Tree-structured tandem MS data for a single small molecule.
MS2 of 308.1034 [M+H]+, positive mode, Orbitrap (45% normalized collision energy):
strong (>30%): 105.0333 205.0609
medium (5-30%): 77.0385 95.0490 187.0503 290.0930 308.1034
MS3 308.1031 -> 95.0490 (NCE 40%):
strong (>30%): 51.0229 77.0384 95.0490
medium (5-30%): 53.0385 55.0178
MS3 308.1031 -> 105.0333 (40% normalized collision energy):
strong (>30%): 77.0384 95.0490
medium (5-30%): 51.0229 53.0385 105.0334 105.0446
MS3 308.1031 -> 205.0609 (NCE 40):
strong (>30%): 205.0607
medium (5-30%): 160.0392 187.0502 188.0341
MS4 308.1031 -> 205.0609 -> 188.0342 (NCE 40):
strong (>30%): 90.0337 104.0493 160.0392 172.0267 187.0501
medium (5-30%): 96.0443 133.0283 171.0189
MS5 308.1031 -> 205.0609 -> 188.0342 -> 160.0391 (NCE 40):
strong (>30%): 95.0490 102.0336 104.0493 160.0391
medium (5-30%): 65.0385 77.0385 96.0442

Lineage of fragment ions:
C17H14N3O3+ -(C10H9N3O2)-> C7H5O+
{"formula": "C17H13N3O3", "smiles": "Cc1nc(NC(=O)c2ccccc2)nc2cc3c(cc12)OCO3", "name": "N-(8-Methyl-[1,3]dioxolo[4,5-g]quinazolin-6-yl)-benzamide"}
